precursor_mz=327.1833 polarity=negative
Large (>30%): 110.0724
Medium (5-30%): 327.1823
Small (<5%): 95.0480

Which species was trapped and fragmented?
[M-H]-
Formula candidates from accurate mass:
C18H24N4O2 (+2.0 ppm), C14H29FO7 (+2.6 ppm), C15H28N4O2S (-8.3 ppm), C12H29ClN4O4 (+8.7 ppm), C16H23F3N4 (+9.4 ppm); 29 CHNOPSFCl formulas within 10 ppm
Best-fit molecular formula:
C18H24N4O2
Which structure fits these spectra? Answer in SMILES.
COc1ccc(CC2CCCN2C(=O)Nc2cc(C)nn2C)cc1
Which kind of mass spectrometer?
Bruker timsTOF Pro 2
Collision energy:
20 eV
CCS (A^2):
189.0
